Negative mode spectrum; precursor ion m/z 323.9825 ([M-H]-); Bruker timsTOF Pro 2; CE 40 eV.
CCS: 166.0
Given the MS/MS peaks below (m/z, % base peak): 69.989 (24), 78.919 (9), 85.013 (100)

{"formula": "C12H12BrN3OS", "precursor_ion": "C12H11BrN3OS-", "diagnostic_ions": "78.919 = bromide", "smiles": "CCc1nnsc1C(=O)Nc1ccc(Br)c(C)c1"}
